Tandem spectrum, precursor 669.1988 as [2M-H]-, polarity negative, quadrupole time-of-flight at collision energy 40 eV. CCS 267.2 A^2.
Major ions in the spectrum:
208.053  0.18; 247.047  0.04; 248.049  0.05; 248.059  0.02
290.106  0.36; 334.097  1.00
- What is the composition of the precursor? C32H35Cl2N6O6-
- What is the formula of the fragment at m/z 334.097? C16H17ClN3O3-
- Give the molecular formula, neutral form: C16H18ClN3O3
- Elucidated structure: CC(C)N(Cc1cccc(Cl)c1)C(=O)Cn1cc(C(=O)O)cn1
- Exam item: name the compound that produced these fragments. 1-({[(3-chlorophenyl)methyl](propan-2-yl)carbamoyl}methyl)-1H-pyrazole-4-carboxylic acid
